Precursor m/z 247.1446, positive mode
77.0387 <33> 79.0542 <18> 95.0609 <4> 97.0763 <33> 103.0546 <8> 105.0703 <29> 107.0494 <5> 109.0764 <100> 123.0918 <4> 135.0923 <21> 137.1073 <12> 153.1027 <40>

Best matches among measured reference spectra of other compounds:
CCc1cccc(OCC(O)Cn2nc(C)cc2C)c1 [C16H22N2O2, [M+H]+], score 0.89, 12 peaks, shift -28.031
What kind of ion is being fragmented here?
[M+H]+
Determine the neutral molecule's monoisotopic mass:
246.1368
Q: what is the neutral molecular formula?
C14H18N2O2
Deduce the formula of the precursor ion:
C14H19N2O2+
Assign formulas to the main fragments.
153.1027 C8H13N2O+; 137.1073 C8H13N2+; 135.0923 C8H11N2+; 109.0764 C6H9N2+; 105.0703 C8H9+; 97.0763 C5H9N2+; 79.0542 C6H7+; 77.0387 C6H5+
Report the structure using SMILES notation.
Cc1cc(C)n(CC(O)COc2ccccc2)n1
Instrument:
Bruker timsTOF Pro 2
Energy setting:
40 eV
CCS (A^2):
156.7
